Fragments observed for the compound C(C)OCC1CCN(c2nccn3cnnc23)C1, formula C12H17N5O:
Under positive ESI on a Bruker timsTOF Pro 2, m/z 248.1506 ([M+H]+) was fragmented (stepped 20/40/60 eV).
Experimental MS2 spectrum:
30-100%: 121.0513, 148.0622, 202.1091, 248.1511. 5-30%: 94.0404, 174.0779. 0-5%: 67.0297, 82.0657, 136.0622, 147.0671.
CCS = 156.2
